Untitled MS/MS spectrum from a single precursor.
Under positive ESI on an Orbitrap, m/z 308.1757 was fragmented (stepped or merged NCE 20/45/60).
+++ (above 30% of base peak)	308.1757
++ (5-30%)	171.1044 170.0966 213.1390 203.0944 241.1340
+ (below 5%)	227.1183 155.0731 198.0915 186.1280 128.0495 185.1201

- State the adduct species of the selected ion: [M+H]+
- Exact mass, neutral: 307.1685
- Label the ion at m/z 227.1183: C14H15N2O+
- Neutral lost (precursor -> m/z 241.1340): C4H5N
- Predicted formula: C19H21N3O
- SMILES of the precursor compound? O=C(NCCn1cccc1)c1cc(C(C)C)nc2ccccc12
